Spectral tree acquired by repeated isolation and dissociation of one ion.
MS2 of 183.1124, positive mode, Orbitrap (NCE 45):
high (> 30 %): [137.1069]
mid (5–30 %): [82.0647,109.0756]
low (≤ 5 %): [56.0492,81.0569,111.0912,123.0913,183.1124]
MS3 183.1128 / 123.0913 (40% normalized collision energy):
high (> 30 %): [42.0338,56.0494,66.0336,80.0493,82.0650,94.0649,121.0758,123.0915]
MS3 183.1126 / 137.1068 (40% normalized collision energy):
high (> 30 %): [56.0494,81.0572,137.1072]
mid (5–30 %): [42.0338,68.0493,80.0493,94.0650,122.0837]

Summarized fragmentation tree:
C9H15N2O2+, minus C2H4O2 gives C7H11N2+
C9H15N2O2+, minus CH2O2 gives C8H13N2+
ADDUCT: [M+H]+
FORMULA: C9H14N2O2
SMILES: Cc1nn(C)c(C)c1C(C)C(=O)O
NAME: 2-(trimethyl-1H-pyrazol-4-yl)propanoic acid
